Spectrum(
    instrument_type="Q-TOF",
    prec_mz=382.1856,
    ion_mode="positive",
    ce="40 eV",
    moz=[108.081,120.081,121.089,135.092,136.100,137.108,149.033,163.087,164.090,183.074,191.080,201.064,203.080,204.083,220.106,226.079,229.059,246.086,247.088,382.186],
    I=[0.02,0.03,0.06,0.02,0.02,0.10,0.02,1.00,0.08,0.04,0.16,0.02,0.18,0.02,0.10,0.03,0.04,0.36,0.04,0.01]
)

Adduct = [M+H]+
Formula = C18H22F3N5O
Precursor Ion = C18H23F3N5O+
Fragments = 246.086 C10H11F3N3O+, 203.080 C9H10F3N2+, 163.087 C9H11N2O+
Rdbe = 9
Groups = urea, pyridine, piperidine, imidazole, trifluoromethyl
Smiles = Cc1cc(CNC(=O)N2CCCC(c3ncc(C(F)(F)F)[nH]3)C2)cc(C)n1
